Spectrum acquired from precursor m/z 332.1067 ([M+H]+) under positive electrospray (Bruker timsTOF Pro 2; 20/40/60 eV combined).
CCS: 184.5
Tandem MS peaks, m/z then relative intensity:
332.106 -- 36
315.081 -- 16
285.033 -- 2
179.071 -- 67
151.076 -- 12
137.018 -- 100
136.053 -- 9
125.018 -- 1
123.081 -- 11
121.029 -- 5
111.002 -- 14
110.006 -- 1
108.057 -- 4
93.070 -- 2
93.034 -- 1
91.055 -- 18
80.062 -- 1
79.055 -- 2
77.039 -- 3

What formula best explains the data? C16H17N3O3S. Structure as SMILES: c1(OC)cc(C(=O)NCc2cn3ccsc3n2)cc(OC)c1C.
